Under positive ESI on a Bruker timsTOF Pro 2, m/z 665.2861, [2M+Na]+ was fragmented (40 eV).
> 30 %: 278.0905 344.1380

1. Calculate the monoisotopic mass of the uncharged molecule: 321.1477
2. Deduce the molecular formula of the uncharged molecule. C19H19N3O2
3. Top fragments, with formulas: 344.1380 C19H19N3NaO2+, 278.0905 C14H13N3NaO2+
4. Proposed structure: O=C(CNC(=O)C1CC2C=CC1C2)Nc1cccc2cccnc12
